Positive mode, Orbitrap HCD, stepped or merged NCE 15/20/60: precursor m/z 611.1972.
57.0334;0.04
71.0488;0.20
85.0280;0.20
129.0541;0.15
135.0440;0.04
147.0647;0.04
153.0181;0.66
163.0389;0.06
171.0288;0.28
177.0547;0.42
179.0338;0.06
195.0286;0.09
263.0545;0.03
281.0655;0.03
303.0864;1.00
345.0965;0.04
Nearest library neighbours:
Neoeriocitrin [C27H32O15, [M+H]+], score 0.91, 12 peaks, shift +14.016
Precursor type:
[M+H]+
Write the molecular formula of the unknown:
C28H34O15
Is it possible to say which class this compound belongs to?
Phenylpropanoids and polyketides > Flavonoids > Flavonoid glycosides
Pathway, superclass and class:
Shikimates and Phenylpropanoids > Flavonoids
Name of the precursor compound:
Neohesperidin
SMILES:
COc1ccc(C2CC(=O)c3c(O)cc(OC4OC(CO)C(O)C(O)C4OC4OC(C)C(O)C(O)C4O)cc3O2)cc1O
Family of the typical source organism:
Rutaceae
